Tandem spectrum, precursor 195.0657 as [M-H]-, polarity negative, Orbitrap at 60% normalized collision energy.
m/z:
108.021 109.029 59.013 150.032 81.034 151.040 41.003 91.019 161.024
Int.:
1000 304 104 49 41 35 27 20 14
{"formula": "C10H12O4", "groups": "ketone; phenol; alcohol; benzene ring", "smiles": "Oc1ccc(O)c(C(=O)CC(C)O)c1"}
